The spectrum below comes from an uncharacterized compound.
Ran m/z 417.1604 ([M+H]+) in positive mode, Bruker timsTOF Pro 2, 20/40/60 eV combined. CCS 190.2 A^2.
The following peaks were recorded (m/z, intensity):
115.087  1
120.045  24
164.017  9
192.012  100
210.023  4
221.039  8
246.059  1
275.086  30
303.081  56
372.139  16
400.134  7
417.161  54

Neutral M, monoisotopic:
416.1518
Assign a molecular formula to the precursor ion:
C20H25N4O4S+
Candidate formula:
C20H24N4O4S
Translate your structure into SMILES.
Cc1ccc(-c2nc(C(=O)N3CCC(C(=O)N4CCCC4C(N)=O)CC3)cs2)o1
